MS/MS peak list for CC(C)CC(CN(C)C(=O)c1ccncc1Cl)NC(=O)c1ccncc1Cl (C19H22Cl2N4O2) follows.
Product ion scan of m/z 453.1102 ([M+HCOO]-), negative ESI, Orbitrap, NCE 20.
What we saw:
strong (>30%): 407.1041 [C19H21Cl2N4O2-]
medium (5-30%): 111.9954 [C5H3ClN-] 169.0166 [C7H6ClN2O-]
